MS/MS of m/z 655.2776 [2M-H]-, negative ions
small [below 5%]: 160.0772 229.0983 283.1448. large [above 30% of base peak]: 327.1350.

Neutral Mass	328.1423
Formula	C18H20N2O4
Rdbe	10
Smiles	c1cc2c(cc1C(=O)N1C3CCC1C(C(=O)O)C3)CCC(=O)N2C
Instrument	Bruker timsTOF Pro 2
Collision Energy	stepped 20/40/60 eV
Ccs	243.8
